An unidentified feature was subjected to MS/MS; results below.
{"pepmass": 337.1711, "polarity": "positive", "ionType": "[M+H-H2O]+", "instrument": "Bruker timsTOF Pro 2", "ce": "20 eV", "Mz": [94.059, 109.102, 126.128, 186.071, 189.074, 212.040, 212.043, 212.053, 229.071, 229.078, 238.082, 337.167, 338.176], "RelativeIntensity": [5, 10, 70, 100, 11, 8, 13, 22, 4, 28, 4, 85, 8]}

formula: C16H26N4O3S
smiles: s1c(NC(=O)NCC2(O)CCCCCC2)nnc1C1CCOCC1
name: 1-[(1-hydroxycycloheptyl)methyl]-3-[5-(oxan-4-yl)-1,3,4-thiadiazol-2-yl]urea
